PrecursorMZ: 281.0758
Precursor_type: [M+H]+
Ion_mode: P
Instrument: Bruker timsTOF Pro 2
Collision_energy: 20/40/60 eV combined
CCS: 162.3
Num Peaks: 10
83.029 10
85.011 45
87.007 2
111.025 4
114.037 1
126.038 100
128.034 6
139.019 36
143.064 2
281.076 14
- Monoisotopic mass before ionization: 280.0682
- Precursor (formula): C13H14FN2O2S+
- Product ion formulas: 139.019 C7H4FO2+, 126.038 C6H8NS+, 83.029 C5H4F+
- Annotation, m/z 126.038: C6H8NS+
- Which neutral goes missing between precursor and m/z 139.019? C6H10N2S
- Which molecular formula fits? C13H13FN2O2S
- What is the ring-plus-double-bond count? 8
- Substructures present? amide; phenol; benzene ring; thiazole; aryl fluoride
- Propose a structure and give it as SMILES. s1c(C)nc(CNC(=O)c2ccc(O)cc2F)c1C
